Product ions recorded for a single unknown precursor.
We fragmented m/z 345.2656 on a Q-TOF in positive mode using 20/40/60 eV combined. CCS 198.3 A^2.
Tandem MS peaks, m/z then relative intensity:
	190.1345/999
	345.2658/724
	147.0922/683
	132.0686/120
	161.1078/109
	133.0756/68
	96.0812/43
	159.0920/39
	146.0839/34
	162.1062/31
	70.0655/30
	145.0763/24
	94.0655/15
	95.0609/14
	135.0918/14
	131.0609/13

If [M+H]+ is correct, the neutral compound is 345.2656 - 1.0073 = 344.2583 Da.
11 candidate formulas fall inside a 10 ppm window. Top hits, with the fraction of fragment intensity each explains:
C17H33FN4O2 -1.3 ppm, 5%
C20H32N4O +2.1 ppm, 96%
C13H29FN10 +6.5 ppm, 12%
C17H36N4OS -7.7 ppm, 6%
Best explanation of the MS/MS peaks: C20H32N4O (+2.1 ppm, RDBE 7).
Product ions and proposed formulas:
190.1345 C11H16N3+, loss of C9H17NO
161.1078 C10H13N2+, loss of C10H20N2O
147.0922 C9H11N2+, loss of C11H22N2O
133.0756 C8H9N2+, loss of C12H24N2O
132.0686 C8H8N2+, loss of C12H25N2O
Conclusion: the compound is Cc1ccnc(C2CCN(CCC(=O)NCC3CCCCC3)CC2)n1, formula C20H32N4O.
Other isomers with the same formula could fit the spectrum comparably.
